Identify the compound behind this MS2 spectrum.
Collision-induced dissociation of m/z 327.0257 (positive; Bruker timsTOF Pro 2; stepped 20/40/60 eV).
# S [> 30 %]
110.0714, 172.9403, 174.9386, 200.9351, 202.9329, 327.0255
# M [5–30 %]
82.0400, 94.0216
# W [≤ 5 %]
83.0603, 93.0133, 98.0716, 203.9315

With [M+H]+ as the ion type, we get M = 327.0257 - 1.0073 = 326.0184.
The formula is C12H12BrFN4O (+1.8 ppm, RDBE 8).
Identify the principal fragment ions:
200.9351 C7H3BrFO+, loss of C5H10N4
172.9403 C6H3BrF+, loss of C6H10N4O
110.0714 C5H8N3+, loss of C7H5BrFNO
94.0216 C6H3F+, loss of C6H10BrN4O
82.0400 C3H4N3+, loss of C9H9BrFNO
The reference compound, CCn1cnnc1CNC(=O)c1cc(F)ccc1Br, has the formula C12H12BrFN4O.
